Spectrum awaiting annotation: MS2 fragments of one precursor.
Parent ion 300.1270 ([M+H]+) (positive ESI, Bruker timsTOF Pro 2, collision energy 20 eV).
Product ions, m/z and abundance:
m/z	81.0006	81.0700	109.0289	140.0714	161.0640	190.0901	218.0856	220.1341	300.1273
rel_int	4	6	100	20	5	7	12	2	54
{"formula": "C14H21NO4S", "smiles": "Cc1ccc(C(=O)N(C)C2CCCCC2S(C)(=O)=O)o1", "name": "N-(2-methanesulfonylcyclohexyl)-N,5-dimethylfuran-2-carboxamide"}
